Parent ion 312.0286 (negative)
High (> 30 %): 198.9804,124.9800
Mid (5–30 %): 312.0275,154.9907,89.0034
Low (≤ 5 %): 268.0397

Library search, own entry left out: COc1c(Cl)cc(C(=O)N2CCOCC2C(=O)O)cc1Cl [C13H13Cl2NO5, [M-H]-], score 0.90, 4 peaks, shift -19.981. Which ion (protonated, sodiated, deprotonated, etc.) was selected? [M-H]-. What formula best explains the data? C13H12ClNO6. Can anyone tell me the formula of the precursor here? C13H11ClNO6-. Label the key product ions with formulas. 154.9907 C7H4ClO2-; 124.9800 C6H2ClO-; 89.0034 C6HO-. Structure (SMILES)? O=C(O)C1COCCN1C(=O)c1cc(Cl)c2c(c1)OCO2. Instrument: Bruker timsTOF Pro 2. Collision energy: stepped 20/40/60 eV. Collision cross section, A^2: 171.2.
